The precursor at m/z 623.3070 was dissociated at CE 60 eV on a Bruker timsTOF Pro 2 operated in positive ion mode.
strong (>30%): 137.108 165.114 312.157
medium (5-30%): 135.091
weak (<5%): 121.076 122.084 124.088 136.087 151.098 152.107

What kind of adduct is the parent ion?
[2M+H]+
Neutral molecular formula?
C15H17N7O
Annotate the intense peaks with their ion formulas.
312.157 C15H18N7O+; 165.114 C8H13N4+
Top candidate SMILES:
n1c(-c2cccnc2)noc1CN1CCn2c(CC)nnc2C1
